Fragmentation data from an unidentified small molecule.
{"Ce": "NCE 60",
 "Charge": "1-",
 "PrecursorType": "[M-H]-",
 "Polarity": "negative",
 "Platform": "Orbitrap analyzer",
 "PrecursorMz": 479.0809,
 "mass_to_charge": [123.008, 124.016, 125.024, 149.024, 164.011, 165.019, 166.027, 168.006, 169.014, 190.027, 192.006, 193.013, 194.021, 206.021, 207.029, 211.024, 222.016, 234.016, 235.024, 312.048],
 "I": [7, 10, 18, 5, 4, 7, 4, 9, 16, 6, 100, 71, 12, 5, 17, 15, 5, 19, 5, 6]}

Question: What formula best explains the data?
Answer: C21H20O13
Question: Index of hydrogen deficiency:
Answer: 12
Question: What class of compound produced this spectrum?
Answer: Benzene and substituted derivatives
Question: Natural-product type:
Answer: Shikimates and Phenylpropanoids / Coumarins
Question: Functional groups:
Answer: ester; lactone; phenol; alcohol; methoxy; benzene ring
Question: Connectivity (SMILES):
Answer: COc1c(O)cc2c(c1O)C1OC(COC(=O)c3cc(O)c(O)c(O)c3)C(O)C(O)C1OC2=O
Question: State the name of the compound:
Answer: 11-o-Galloylbergenin
Question: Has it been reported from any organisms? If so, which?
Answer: Peltophorum africanum, Mallotus japonicus, Lotus japonicus, Lotus corniculatus and 3 more
